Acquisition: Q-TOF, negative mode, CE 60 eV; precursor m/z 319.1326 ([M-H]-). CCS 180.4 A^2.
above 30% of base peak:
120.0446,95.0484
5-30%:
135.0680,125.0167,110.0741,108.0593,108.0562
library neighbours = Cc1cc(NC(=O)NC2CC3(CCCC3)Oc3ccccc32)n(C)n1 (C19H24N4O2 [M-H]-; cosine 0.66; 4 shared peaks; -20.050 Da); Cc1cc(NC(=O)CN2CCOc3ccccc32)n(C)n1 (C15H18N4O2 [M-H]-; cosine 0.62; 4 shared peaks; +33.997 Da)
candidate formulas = C16H21ClN4O (-1.6 ppm), C19H22F2S (-3.6 ppm), C13H21FN2O6 (+4.7 ppm), C16H23F3OS (-7.2 ppm), C8H22ClFN6O4 (+7.4 ppm); 44 CHNOPSFCl formulas within 10 ppm
formula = C16H21ClN4O
fragments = 135.0680 C6H7N4-, 125.0167 C7H6Cl-, 110.0741 C5H8N3-, 108.0562 C5H6N3-
rdbe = 8
groups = amide, benzene ring, pyrazole, aryl chloride
smiles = CCC(Cc1ccc(Cl)cc1)NC(=O)c1c(C)nn(C)c1N
